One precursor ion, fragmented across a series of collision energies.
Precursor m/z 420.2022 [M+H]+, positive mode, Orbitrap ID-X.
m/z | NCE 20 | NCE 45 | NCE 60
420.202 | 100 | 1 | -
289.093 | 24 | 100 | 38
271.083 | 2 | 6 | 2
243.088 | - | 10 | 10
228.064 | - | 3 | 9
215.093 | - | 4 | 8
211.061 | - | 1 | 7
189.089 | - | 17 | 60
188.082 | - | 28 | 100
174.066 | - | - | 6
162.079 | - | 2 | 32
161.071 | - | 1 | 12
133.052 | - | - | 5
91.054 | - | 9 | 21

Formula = C23H25N5O3
Smiles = COc1ccc(N2CCn3c2nnc(C(=O)NC(C)CCc2ccccc2)c3=O)cc1
